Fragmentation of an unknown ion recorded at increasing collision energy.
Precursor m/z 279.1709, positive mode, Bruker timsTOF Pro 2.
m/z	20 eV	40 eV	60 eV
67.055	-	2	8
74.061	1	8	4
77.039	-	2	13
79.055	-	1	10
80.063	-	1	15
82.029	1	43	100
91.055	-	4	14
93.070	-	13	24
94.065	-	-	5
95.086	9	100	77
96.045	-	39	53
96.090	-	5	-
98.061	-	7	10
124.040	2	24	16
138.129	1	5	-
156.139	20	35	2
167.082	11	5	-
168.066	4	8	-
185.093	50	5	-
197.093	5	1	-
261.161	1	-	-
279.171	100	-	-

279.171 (C15H23N2O3+) rules the low-energy spectrum, and 82.029 (C4H4NO+) rules the high-energy one.
Which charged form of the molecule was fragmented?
[M+H]+
Annotate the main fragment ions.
185.093 C8H13N2O3+; 167.082 C8H11N2O2+; 156.139 C9H18NO+; 124.040 C6H6NO2+; 98.061 C5H8NO+; 96.045 C5H6NO+; 95.086 C7H11+; 93.070 C7H9+
Candidate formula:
C15H22N2O3
SMILES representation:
Cc1cc(CC(=O)N2CCOC3(CCCCC3)C2)on1
